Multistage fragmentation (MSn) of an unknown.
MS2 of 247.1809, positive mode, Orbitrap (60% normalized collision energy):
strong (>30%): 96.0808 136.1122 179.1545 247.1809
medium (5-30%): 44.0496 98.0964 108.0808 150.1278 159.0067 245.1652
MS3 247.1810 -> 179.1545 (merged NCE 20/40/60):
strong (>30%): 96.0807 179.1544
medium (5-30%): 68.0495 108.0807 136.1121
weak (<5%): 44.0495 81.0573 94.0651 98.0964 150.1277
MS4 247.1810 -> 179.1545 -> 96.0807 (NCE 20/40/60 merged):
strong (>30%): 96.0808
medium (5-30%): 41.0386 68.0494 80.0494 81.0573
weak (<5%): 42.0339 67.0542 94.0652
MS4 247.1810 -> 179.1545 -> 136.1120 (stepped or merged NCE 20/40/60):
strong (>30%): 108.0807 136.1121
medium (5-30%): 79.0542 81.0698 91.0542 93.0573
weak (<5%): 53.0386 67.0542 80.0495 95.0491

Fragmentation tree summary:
C15H23N2O+ -(C4H4O)-> C11H19N2+ -(C5H9N)-> C6H10N+
C15H23N2O+ -(C4H4O)-> C11H19N2+ -(C2H5N)-> C9H14N+
ADDUCT: [M+H]+
FORMULA: C15H22N2O
CLASS: Alkaloids and derivatives > Lupin alkaloids > Matrine alkaloids
NP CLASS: Alkaloids; Lysine alkaloids
NAME: Sophocarpine
SMILES: C1CCN2CCCC3C2C1CN1C(=O)C=CCC31
